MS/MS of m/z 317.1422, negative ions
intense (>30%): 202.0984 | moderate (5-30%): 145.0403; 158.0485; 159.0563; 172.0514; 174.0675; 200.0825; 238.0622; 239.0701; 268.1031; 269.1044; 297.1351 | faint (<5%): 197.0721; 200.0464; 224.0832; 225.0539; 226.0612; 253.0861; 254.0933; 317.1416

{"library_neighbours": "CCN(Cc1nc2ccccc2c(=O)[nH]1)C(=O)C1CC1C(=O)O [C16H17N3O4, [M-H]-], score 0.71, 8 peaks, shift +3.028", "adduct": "[M-H]-", "neutral_mass": "318.1492", "formula": "C16H19FN4O2", "smiles": "CCN(Cc1nc2ccccc2c(=O)[nH]1)C(=O)C1(F)CCNC1", "instrument": "Bruker timsTOF Pro 2", "collision_energy": "40 eV", "ccs": "175.3"}
